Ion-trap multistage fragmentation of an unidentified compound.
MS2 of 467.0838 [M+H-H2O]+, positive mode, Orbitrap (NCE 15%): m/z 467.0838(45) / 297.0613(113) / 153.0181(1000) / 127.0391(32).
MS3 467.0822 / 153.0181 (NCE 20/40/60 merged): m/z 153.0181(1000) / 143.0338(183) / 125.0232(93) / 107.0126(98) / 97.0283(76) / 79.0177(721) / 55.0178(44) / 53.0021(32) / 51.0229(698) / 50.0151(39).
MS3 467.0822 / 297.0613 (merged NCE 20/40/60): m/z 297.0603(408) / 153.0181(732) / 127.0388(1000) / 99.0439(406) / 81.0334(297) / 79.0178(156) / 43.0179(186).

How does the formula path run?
C20H19O13+, minus C13H14O9 gives C7H5O4+
C20H19O13+, minus C7H6O5 gives C13H13O8+
Elemental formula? C20H20O14. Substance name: Hamamelitannin. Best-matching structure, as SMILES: c1(O)cc(C(=O)OCC2(O)C(O)OC(COC(=O)c3cc(O)c(O)c(O)c3)C2O)cc(O)c1O.
